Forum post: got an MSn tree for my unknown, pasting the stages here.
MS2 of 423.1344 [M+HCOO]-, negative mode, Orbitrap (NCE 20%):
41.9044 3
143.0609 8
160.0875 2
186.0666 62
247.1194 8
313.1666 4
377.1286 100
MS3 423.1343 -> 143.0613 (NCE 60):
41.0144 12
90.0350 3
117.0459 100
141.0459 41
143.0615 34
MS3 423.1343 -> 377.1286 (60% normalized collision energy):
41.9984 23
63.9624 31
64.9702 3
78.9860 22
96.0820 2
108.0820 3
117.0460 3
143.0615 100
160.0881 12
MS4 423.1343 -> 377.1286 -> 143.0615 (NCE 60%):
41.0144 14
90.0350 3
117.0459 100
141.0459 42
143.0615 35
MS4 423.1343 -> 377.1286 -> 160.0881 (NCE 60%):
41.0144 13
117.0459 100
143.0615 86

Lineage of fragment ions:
C18H23N4O6S- -(C9H16N2O6S)-> C9H7N2-
C18H23N4O6S- -(CH2O2)-> C17H21N4O4S- -(C8H14N2O4S)-> C9H7N2-
C18H23N4O6S- -(CH2O2)-> C17H21N4O4S- -(C8H11NO4S)-> C9H10N3-
Formula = C17H22N4O4S
Smiles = O1CCN(C(=O)NC(C)c2nc3ccccc3[nH]2)CC12CCS(=O)(=O)C2
